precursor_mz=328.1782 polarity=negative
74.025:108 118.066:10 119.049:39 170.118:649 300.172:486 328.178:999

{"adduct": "[M-H]-", "candidate_formulas": "C17H23N5O2 (+0.9 ppm), C14H24FN5O3 (-2.6 ppm), C10H28FN7S2 (+7.0 ppm), C12H29FN3O4P (-7.6 ppm); 26 CHNOPSFCl formulas within 10 ppm", "formula": "C17H23N5O2", "fragments": "170.118 C9H16NO2-, 119.049 C8H7O-, 74.025 C2H4NO2-", "smiles": "n1nnc(-c2ccc(CNC(=O)COC3CCCCC3C)cc2)[nH]1", "instrument": "Bruker timsTOF Pro 2", "collision_energy": "20/40/60 eV combined", "ccs": "186.4"}
